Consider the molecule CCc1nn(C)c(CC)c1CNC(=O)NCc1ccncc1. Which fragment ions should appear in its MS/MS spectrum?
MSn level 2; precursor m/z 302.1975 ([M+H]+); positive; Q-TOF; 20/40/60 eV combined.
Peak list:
111.092:2 121.077:4 123.092:13 135.056:7 135.092:4 136.100:5 137.107:2 139.124:25 151.124:100 164.083:5 194.130:6 302.198:20
CCS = 172.2
